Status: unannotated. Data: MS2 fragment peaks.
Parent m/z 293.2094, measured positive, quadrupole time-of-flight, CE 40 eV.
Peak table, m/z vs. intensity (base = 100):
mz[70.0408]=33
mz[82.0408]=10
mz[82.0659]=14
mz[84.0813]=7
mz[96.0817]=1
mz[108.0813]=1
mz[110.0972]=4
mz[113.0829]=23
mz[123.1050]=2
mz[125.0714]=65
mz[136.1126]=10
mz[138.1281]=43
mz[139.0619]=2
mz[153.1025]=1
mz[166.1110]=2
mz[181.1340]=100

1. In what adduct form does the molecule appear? [M+H]+
2. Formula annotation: C14H24N6O
3. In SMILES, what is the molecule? C(C(=C)C)N1CCC(NC(=O)N(C)Cc2nnc[nH]2)CC1
